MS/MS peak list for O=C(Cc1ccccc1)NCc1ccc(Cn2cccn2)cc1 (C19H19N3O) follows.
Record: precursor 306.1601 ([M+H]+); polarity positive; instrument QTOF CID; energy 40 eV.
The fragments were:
           mz    height [%]
     120.0819           100
      91.0554            64
      93.0710            38
      77.0401             5
     103.0552             4
